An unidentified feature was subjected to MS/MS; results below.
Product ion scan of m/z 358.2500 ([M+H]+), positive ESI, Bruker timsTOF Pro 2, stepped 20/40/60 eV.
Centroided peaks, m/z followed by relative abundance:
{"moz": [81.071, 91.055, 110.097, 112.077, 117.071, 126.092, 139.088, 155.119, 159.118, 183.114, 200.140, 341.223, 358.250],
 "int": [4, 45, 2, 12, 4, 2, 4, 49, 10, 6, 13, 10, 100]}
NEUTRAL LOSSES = H3N (ammonia) to 341.223
FORMULA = C21H31N3O2
GROUPS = amide, tertiary amine, benzene ring, piperidine
SMILES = NC(=O)CC1CCN(CC(=O)NC(c2ccccc2)C2CCCC2)CC1
